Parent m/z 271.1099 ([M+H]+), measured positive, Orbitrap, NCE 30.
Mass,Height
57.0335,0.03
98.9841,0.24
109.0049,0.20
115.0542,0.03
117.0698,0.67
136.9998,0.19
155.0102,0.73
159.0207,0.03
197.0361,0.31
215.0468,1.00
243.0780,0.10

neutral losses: C2H4 (ethylene) to 243.0780
formula: C13H19O4P
rdbe: 5
groups: ketone, benzene ring
smiles: CCOP(=O)(OCC)C(C)C(=O)c1ccccc1
